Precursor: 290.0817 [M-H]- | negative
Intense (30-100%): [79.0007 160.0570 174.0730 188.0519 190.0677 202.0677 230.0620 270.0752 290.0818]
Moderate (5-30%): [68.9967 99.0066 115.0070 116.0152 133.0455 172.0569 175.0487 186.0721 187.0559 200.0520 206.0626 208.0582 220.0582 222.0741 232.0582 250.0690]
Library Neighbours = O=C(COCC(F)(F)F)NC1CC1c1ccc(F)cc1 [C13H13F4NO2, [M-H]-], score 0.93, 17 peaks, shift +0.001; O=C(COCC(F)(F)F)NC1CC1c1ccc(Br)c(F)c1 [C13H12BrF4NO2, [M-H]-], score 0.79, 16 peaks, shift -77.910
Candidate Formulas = C10H17N3O5S (+0.3 ppm), C13H14ClN5O (+1.0 ppm), C8H19F2N3O2S2 (+1.0 ppm), C13H13F4NO2 (+2.5 ppm); 42 CHNOPSFCl formulas within 10 ppm
Formula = C13H13F4NO2
Fragments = 270.0752 C13H11F3NO2-, 230.0620 C13H9FNO2-, 202.0677 C12H9FNO-, 190.0677 C11H9FNO-, 188.0519 C11H7FNO-, 174.0730 C11H9FN-, 160.0570 C10H7FN-, 79.0007 C2HF2O-
Neutral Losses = FH (hydrogen fluoride) to 270.0752
Smiles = O=C(COCC(F)(F)F)NC1CC1c1cccc(F)c1
Instrument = Bruker timsTOF Pro 2
Collision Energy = stepped 20/40/60 eV
Ccs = 164.4
